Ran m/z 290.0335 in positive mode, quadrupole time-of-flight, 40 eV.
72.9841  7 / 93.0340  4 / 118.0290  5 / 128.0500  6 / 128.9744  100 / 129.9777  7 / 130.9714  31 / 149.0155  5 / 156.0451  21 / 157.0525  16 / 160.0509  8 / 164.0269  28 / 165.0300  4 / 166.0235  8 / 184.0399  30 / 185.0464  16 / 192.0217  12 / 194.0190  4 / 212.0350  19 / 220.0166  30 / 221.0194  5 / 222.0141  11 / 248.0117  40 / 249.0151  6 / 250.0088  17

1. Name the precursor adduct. [M+H]+
2. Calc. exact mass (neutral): 289.0254
3. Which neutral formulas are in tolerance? C13H8ClN3O3 (+2.8 ppm), C8H9Cl2N7O (+5.7 ppm), C9H6F3N5OS (+5.9 ppm); 51 CHNOPSFCl formulas within 10 ppm
4. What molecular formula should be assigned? C13H8ClN3O3
5. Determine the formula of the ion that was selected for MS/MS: C13H9ClN3O3+
6. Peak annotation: 220.0166 C11H7ClNO2+, 184.0399 C11H6NO2+, 128.9744 C5H2ClO2+
7. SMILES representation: N(C(=O)c1ccc(Cl)o1)c1cccc(-c2nnco2)c1
